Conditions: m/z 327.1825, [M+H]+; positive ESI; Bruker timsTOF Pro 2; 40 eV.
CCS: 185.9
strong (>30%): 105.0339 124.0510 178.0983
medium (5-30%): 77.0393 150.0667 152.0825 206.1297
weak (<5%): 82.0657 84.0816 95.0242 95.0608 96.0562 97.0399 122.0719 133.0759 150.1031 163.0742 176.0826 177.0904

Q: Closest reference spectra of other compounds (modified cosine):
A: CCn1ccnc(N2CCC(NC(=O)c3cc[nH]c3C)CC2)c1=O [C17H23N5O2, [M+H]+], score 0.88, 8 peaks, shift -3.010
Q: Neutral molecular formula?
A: C18H22N4O2
Q: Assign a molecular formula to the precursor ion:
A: C18H23N4O2+
Q: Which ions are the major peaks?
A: 178.0983 C9H12N3O+; 152.0825 C7H10N3O+; 124.0510 C5H6N3O+; 105.0339 C7H5O+; 77.0393 C6H5+
Q: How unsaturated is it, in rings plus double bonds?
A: 10
Q: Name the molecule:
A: N-[1-(6-ethoxypyrazin-2-yl)piperidin-4-yl]benzamide
Q: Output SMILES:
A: CCOc1cncc(N2CCC(NC(=O)c3ccccc3)CC2)n1
